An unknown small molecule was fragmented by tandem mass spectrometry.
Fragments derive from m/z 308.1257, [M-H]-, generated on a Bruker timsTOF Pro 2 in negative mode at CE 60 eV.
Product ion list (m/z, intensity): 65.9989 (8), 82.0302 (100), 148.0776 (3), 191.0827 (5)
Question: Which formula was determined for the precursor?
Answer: C14H18N3O5-
Question: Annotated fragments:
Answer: 82.0302 C4H4NO-
Question: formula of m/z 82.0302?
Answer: C4H4NO-
Question: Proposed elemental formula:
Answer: C14H19N3O5
Question: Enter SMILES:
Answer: CCC1(C(=O)O)CCN(C(=O)c2cn(C)c(=O)n(C)c2=O)C1
